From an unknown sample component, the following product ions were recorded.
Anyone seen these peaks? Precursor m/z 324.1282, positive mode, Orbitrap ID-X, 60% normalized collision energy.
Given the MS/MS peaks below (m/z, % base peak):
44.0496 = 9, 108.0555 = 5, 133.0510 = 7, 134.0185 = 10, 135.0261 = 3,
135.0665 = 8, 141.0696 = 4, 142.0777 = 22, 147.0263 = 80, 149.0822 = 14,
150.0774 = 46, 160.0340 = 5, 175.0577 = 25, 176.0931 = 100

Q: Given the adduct [M+H]+, what is the neutral mass? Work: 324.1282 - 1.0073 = 323.1209 Da.
Considering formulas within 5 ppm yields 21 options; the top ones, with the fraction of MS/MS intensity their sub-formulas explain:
C17H17N5S +1.4 ppm, 100%
C14H18FN5OS -2.1 ppm, 100%
C14H15F2N5O2 +4.8 ppm, 64%
Parsimony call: C17H17N5S (+1.4 ppm, RDBE 12) beats C14H18FN5OS, which covers the fragments equally but needs more heteroatom kinds.
Product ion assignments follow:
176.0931 C8H10N5+, loss of C9H8S
175.0577 C11H11S+, loss of C6H7N5
150.0774 C6H8N5+, loss of C11H10S
147.0263 C9H7S+, loss of C8H11N5
134.0185 C8H6S+, loss of C9H12N5
The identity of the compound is CC(Cc1csc2ccccc12)Nc1ncnc2c1ncn2C, formula C17H17N5S.
